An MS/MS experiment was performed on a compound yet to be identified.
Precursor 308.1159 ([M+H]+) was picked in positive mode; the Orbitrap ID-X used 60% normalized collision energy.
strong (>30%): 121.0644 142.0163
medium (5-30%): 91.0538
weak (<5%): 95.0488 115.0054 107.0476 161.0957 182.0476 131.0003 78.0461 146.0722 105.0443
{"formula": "C15H18ClN3O2", "smiles": "COc1ccc(CC(C)(O)CNc2ncc(Cl)cn2)cc1"}
